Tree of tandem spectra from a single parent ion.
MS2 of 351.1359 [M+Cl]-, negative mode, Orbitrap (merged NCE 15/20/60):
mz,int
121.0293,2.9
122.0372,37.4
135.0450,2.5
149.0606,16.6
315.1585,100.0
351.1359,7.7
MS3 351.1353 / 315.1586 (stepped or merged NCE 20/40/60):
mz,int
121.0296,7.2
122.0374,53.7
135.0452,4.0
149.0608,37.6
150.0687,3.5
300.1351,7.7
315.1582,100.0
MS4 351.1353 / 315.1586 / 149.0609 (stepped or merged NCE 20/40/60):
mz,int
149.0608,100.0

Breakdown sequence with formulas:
C19H24ClO4-, minus ClH gives C19H23O4-, minus C10H14O2 gives C9H9O2-
Q: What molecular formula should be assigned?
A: C19H24O4
Q: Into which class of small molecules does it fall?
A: Lignans, neolignans and related compounds > Dibenzylbutane lignans
Q: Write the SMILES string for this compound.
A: COc1cc(CC(C)C(C)Cc2ccc(O)c(O)c2)ccc1O
